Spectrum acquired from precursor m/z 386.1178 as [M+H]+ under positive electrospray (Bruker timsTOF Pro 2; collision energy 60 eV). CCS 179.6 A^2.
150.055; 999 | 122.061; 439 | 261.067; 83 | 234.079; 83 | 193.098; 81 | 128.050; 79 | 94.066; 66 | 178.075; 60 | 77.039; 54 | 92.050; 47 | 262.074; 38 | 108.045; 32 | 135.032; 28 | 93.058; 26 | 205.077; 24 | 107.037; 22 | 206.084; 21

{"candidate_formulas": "C12H19N9O2S2 (+0.5 ppm), C11H23F3NO8P (-2.1 ppm), C19H19N3O4S (+2.3 ppm), C18H22Cl2FN3O (-4.9 ppm), C9H20F4N5O5P (-8.6 ppm); 133 CHNOPSFCl formulas within 10 ppm", "formula": "C19H19N3O4S", "precursor_ion": "C19H20N3O4S+", "smiles": "COc1ccc(C(=O)N(C)C)cc1NS(=O)(=O)c1cccc2cccnc12"}
